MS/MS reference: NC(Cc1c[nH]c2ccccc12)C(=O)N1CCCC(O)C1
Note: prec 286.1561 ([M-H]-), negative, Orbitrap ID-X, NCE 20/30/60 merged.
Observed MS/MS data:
(72.0085,4)
(74.0242,4)
(87.0559,29)
(130.0657,9)
(137.0716,6)
(139.0871,8)
(157.0977,13)
(286.1562,100)
